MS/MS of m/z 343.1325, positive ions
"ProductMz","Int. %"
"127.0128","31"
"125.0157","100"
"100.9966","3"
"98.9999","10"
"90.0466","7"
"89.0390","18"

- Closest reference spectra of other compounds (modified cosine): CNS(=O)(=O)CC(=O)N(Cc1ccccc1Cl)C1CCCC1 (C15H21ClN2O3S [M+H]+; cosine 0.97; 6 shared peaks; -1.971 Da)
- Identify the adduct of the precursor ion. [M+H]+
- Which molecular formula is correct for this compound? C18H19ClN4O
- MS2 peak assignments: 125.0157 C7H6Cl+, 90.0466 C7H6+, 89.0390 C7H5+
- Can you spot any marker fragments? 125.0157 = chlorobenzyl
- Please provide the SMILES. C1CCN(C(=O)c2cc(C#N)c[nH]2)CCN1Cc1ccc(Cl)cc1
- Instrument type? Bruker timsTOF Pro 2
- Energy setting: 60 eV
- Collision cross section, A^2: 186.3
